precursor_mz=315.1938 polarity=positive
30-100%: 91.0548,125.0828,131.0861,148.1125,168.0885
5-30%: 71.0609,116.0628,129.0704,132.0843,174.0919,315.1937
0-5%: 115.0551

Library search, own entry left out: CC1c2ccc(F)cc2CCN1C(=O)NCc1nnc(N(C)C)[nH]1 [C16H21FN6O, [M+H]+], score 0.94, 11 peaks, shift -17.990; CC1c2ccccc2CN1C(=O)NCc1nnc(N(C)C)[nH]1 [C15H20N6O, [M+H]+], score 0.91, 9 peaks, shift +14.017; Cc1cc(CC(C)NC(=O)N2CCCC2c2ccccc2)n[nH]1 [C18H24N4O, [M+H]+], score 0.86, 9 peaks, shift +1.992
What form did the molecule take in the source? [M+H]+
What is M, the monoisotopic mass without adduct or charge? 314.1855
So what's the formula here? C16H22N6O
Precursor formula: C16H23N6O+
Which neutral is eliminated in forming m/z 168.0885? C10H13N
Anything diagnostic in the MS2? 91.0548 = benzyl/tropylium
Elucidated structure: CC1c2ccccc2CCN1C(=O)NCc1nnc(N(C)C)[nH]1
Which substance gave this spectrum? N-{[5-(dimethylamino)-4H-1,2,4-triazol-3-yl]methyl}-1-methyl-1,2,3,4-tetrahydroisoquinoline-2-carboxamide
Which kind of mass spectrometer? Bruker timsTOF Pro 2
Which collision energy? 20/40/60 eV combined
Collision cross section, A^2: 179.7
